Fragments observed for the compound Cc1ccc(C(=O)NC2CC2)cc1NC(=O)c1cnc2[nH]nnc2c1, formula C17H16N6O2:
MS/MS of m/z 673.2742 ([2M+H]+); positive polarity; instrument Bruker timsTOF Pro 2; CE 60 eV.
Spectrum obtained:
[106.066 4] [107.050 2] [119.025 20] [134.061 7] [196.086 2] [197.071 3] [206.072 17] [224.082 7] [252.077 93] [280.083 100]
Ion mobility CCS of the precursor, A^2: 253.7
